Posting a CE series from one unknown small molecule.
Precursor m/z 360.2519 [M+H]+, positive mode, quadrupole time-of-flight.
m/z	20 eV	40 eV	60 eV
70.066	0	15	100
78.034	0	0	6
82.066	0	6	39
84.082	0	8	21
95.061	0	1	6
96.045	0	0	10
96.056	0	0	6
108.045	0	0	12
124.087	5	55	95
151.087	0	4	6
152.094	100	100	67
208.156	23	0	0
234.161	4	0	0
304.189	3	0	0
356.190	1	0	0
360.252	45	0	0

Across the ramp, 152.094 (C6H10N5+) is the base peak at the low end and 70.066 (C4H8N+) at the high end.
Which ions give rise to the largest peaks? 208.156 C10H18N5+; 152.094 C6H10N5+; 124.087 C6H10N3+; 108.045 C6H6NO+; 84.082 C5H10N+; 82.066 C5H8N+; 70.066 C4H8N+. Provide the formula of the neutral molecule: C18H29N7O. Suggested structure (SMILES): CN(C)Cc1cc(OC2CCN(Cc3nnnn3C(C)(C)C)C2)ccn1.
